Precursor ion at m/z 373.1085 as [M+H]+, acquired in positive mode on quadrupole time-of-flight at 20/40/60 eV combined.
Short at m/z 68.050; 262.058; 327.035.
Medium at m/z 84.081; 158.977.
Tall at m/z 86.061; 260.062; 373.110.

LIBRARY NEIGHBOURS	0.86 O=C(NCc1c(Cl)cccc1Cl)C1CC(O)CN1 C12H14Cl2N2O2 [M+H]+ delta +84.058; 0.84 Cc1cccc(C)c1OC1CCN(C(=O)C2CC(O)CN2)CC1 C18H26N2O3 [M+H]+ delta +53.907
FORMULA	C17H22Cl2N2O3
GROUPS	amide; alcohol; secondary amine; benzene ring; piperidine; pyrrolidine; aryl chloride
SMILES	O=C(C1CC(O)CN1)N1CCC(OCc2ccc(Cl)c(Cl)c2)CC1
